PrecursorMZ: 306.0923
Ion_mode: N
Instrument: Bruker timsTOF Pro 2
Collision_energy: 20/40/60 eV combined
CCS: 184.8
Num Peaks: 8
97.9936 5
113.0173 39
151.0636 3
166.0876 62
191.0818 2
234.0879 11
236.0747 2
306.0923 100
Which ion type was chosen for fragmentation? [M-H]-. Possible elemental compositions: C14H17N3O3S (+1.7 ppm), C13H22ClNO3S (-4.3 ppm), C16H18ClNO3 (+6.7 ppm), C11H21N3O3S2 (-9.3 ppm); 45 CHNOPSFCl formulas within 10 ppm. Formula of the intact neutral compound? C14H17N3O3S. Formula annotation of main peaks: 166.0876 C9H12NO2-; 113.0173 C4H5N2S-. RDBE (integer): 8. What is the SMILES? CCc1[nH]c(C(=O)Nc2ncc(C)s2)c(C)c1C(=O)OC.
